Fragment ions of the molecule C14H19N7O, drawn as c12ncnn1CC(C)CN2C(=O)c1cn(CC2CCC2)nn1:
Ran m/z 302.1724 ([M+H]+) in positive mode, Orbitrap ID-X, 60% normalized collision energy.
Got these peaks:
strong (>30%): 80.0493 [C5H6N+] 97.0507 [C3H5N4+] 139.0979 [C6H11N4+]
medium (5-30%): 41.0384 [C3H5+] 53.0384 [C4H5+] 55.0540 [C4H7+] 68.0128 69.0696 [C5H9+] 96.0191 [C3H2N3O+] 108.0442 109.0508 [C4H5N4+] 151.0614 [C6H7N4O+] 151.0979 [C7H11N4+] 152.0819 [C7H10N3O+] 179.0931 [C8H11N4O+] 193.1089 [C9H13N4O+] 246.1358
